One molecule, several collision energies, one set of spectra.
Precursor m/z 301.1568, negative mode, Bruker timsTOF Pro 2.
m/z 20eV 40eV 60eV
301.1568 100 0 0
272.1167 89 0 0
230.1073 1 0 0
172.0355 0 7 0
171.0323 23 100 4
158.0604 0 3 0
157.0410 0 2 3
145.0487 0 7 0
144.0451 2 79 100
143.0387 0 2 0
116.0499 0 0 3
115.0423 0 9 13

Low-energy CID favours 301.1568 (C17H21N2O3-), whereas high-energy CID favours 144.0451 (C9H6NO-).
{"adduct": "[M-H]-", "fragments": "272.1167 C15H16N2O3-; 171.0323 C10H5NO2-; 144.0451 C9H6NO-; 115.0423 C8H5N-", "formula": "C17H22N2O3", "smiles": "C1(C)CN(C(=O)Cc2c[nH]c3cccc(OCC)c23)CCO1"}
